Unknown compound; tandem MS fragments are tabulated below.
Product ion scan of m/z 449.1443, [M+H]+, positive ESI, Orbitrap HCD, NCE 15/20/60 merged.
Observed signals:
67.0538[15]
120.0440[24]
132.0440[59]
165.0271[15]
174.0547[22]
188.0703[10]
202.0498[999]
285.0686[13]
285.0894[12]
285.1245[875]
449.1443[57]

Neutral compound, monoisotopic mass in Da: 448.1358. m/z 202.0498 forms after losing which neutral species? C10H12F3N3O. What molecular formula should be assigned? C21H19F3N4O4. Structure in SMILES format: C1CN(C(=O)c2ccc(N3C(=O)CCC3=O)cc2)CCC1Oc1nccc(C(F)(F)F)n1.
